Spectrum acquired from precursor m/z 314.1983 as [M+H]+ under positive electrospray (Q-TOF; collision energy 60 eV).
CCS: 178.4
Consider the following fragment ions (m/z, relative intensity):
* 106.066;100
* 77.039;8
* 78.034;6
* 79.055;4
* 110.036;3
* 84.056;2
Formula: C17H23N5O
Smiles: O=C(NCC1CCCC1)Nc1ccn(CCc2ccncc2)n1
Name: 3-(cyclopentylmethyl)-1-{1-[2-(pyridin-4-yl)ethyl]-1H-pyrazol-3-yl}urea
